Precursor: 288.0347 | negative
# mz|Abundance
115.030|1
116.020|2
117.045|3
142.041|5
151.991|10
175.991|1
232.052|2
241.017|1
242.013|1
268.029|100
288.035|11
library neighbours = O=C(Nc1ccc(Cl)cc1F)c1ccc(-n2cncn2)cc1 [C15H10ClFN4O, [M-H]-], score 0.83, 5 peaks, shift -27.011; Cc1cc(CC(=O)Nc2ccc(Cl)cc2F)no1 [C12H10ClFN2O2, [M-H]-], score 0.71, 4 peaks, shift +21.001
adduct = [M-H]-
neutral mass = 289.0418
formula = C14H9ClFN3O
neutral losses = FH (hydrogen fluoride) to 268.029
smiles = O=C(Nc1cc(Cl)ccc1F)c1ccc2nccn2c1
instrument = Bruker timsTOF Pro 2
collision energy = stepped 20/40/60 eV
ccs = 162.1
